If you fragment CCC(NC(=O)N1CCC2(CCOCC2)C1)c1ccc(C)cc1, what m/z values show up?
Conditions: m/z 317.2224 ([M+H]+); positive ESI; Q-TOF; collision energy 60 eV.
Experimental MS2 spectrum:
{"mz": [77.0387,79.0544,91.0545,103.0545,105.0702],
 "rel_int": [10,12,2,7,100]}
CCS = 183.2
